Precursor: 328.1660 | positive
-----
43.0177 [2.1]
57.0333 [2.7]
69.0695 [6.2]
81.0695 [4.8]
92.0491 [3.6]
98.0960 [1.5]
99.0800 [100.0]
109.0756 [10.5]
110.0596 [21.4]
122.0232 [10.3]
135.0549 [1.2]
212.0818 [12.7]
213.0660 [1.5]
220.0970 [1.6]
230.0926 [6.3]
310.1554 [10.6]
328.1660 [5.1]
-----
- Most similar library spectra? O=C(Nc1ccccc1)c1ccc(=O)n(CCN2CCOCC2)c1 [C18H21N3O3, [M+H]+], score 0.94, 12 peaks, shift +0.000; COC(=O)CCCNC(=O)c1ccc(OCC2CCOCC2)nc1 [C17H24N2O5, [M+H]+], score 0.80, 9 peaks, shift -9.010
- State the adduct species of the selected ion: [M+H]+
- Neutral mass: 327.1583
- Which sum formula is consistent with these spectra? C18H21N3O3
- Functional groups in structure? amide, pyridine
- Assigned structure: Cc1cccc(NC(=O)c2ccc(OCC3CCOCC3)nc2)n1
- Instrument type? Orbitrap ID-X
- Energy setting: NCE 45%
